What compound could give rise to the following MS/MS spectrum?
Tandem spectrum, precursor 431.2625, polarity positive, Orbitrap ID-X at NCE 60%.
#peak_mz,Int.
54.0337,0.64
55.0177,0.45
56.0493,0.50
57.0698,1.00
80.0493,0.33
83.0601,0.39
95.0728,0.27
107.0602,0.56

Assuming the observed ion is [M+H]+, M is 431.2625 - 1.0073 = 430.2552 Da.
Formula: C19H30N10O2, -0.2 ppm, RDBE 10 (one of 39 candidates at 5 ppm).
Peak-by-peak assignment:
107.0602 C6H7N2+, loss of C13H24N8O2
57.0698 C4H9+, loss of C15H22N10O2; butyl cation
Name: BTTAA; Formula: C19H30N10O2; SMILES: CC(C)(C)n1cc(CN(Cc2cn(CC(=O)O)nn2)Cc2cn(C(C)(C)C)nn2)nn1
